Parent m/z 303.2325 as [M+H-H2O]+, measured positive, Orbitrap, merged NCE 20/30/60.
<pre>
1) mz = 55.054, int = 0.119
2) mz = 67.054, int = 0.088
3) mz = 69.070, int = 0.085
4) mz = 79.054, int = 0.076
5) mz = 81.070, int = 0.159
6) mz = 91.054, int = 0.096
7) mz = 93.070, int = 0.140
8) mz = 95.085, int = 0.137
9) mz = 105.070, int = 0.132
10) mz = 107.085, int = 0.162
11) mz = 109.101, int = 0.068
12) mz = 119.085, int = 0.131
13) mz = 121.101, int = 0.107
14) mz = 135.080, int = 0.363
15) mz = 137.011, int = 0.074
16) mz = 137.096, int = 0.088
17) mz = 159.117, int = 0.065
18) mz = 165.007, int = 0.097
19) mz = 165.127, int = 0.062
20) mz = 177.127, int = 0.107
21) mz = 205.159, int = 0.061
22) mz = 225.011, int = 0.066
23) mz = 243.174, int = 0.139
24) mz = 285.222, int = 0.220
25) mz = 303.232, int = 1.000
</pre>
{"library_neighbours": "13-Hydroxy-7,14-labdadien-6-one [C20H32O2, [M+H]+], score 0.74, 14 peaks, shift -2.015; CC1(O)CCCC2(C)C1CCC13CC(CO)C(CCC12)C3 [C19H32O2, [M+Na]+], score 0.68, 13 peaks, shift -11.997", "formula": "C20H32O3", "rdbe": "5", "smiles": "CC1=CC(=O)CC2C1(C)CCC(C)C2(C)CCC(C)CC(=O)O", "name": "DITERPENE DERIV 329", "main_family": "Asteraceae"}
